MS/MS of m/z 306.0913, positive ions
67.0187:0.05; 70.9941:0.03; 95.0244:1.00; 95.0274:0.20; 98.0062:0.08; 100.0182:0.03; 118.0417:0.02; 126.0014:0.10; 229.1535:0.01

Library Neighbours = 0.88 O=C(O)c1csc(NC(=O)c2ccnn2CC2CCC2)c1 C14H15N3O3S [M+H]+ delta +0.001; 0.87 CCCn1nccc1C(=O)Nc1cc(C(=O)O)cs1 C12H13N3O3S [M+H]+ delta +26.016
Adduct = [M+H]+
Formula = C14H15N3O3S
Fragments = 126.0014 C5H4NOS+; 98.0062 C4H4NS+; 95.0244 C4H3N2O+
Smiles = O=C(O)c1csc(NC(=O)c2ccnn2C2CCCC2)c1
Instrument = Bruker timsTOF Pro 2
Collision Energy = 60 eV
Ccs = 173.6
